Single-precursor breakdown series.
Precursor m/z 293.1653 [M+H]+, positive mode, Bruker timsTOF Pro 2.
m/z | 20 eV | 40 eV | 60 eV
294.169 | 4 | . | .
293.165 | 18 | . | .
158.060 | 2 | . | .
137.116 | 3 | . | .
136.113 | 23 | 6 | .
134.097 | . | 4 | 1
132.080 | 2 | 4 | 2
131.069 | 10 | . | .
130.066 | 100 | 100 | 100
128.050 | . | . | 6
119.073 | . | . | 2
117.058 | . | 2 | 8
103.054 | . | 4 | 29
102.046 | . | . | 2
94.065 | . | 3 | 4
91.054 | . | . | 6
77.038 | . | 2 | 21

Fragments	136.113 C9H14N+, 130.066 C9H8N+, 103.054 C8H7+, 77.038 C6H5+
Formula	C19H20N2O
Smiles	C(C(=O)Nc1ccc(C(C)C)cc1)c1c[nH]c2ccccc12
